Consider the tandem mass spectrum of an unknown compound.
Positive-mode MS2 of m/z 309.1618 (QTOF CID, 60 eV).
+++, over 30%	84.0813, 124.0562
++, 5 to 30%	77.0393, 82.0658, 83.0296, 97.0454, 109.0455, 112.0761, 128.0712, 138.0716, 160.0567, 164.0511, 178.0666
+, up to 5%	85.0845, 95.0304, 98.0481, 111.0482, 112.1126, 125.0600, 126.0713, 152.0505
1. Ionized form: [M+H]+
2. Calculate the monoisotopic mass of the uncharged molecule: 308.1536
3. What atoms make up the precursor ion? C16H22FN2O3+
4. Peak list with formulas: 124.0562 C7H7FN+, 112.0761 C6H10NO+, 109.0455 C7H6F+, 97.0454 C6H6F+, 84.0813 C5H10N+
5. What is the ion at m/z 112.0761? C6H10NO+
6. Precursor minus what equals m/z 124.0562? C9H15NO3
7. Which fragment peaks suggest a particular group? 109.0455 = fluorobenzyl; 84.0813 = tetrahydropyridinium (piperidine type)
8. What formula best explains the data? C16H21FN2O3
9. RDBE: 7
10. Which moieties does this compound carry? amide, carbamate, benzene ring, piperidine, aryl fluoride
11. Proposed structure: CCOC(=O)N1CCCC(C(=O)Nc2ccc(C)c(F)c2)C1
12. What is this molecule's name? ethyl 3-[(3-fluoro-4-methylphenyl)carbamoyl]piperidine-1-carboxylate
